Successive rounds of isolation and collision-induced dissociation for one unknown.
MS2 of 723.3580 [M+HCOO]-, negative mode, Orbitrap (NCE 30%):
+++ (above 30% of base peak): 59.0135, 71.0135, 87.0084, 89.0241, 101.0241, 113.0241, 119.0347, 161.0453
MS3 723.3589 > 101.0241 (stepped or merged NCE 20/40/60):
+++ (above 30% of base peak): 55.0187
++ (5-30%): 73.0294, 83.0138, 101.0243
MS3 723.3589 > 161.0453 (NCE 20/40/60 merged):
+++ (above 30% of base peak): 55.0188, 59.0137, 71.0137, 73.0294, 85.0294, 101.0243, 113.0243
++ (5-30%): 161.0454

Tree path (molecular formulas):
C37H55O14- -(C33H50O11)-> C4H5O3-
C37H55O14- -(C31H46O9)-> C6H9O5-
{"formula": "C36H54O12", "np_class": "Terpenoids > Triterpenoids > Cucurbitane triterpenoids", "name": "arvenin III", "smiles": "C1(O)C(OC2CC3C(=CCC4C3(C)C(=O)CC3(C)C(C(C)(O)C(=O)C=CC(C)(C)O)C(O)CC43C)C(C)(C)C2=O)OC(CO)C(O)C1O", "reported_from": "Picrorhiza kurrooa, Bryonia cretica"}
